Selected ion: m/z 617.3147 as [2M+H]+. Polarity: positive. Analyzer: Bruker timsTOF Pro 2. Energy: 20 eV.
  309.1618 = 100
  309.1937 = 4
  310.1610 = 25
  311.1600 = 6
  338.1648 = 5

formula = C19H20N2O2
